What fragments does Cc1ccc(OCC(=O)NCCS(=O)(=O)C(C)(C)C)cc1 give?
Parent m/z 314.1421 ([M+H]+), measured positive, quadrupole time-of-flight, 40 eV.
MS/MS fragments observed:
**+ 0-5%** 77.0391 [C6H5+], 160.0755 [C10H10NO+], 175.0992 [C11H13NO+], 104.0167 [C3H6NOS+], 178.0855 [C10H12NO2+], 87.0135, 74.0058
**++ 5-30%** 91.0545 [C7H7+], 93.0702 [C7H9+], 86.0061, 149.0595 [C9H9O2+]
**+++ 30-100%** 121.0652 [C8H9O+]
CCS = 176.5
